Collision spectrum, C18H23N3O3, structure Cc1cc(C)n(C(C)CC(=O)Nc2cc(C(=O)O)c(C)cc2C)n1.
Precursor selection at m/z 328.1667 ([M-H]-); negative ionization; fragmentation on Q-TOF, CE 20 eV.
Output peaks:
Ion at 95.062, int. 0.47
Ion at 120.082, int. 0.02
Ion at 163.088, int. 0.06
Ion at 188.108, int. 0.27
Ion at 232.098, int. 0.03
Ion at 284.177, int. 0.99
Ion at 328.167, int. 1.00
